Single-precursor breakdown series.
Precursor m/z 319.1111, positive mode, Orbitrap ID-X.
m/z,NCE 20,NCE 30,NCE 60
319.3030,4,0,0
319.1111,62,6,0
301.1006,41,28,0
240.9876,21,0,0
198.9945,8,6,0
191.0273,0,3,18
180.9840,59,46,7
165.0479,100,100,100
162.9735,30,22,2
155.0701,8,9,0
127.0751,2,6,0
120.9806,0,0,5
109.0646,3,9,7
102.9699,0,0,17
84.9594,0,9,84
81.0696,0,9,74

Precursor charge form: [M+H]+
Annotated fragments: 301.1006 C16H17N2O2S+, 191.0273 C9H7N2OS+, 165.0479 C8H9N2S+, 81.0696 C6H9+
Q: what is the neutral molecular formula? C16H18N2O3S
What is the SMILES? Cc1cccc2sc(NC(=O)C3CCCCC3C(=O)O)nc12
